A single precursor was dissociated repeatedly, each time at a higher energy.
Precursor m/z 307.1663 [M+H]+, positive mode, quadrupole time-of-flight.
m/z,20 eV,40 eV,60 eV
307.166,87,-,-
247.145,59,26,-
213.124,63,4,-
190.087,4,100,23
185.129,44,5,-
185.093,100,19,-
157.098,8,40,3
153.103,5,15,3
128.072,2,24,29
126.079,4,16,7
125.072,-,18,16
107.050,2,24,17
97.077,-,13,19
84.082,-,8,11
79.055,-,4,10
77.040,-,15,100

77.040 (C6H5+) becomes the base peak at high energy, while 185.093 (C8H13N2O3+) holds that role at low energy.
Q: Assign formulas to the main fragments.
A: 247.145 C14H19N2O2+; 213.124 C10H17N2O3+; 190.087 C11H12NO2+; 185.129 C9H17N2O2+; 185.093 C8H13N2O3+; 157.098 C7H13N2O2+; 153.103 C8H13N2O+; 128.072 C6H10NO2+
Q: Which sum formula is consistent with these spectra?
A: C16H22N2O4
Q: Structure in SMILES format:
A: c1ccc(OC(=O)N2CCCN(C(C)C(=O)OC)CC2)cc1
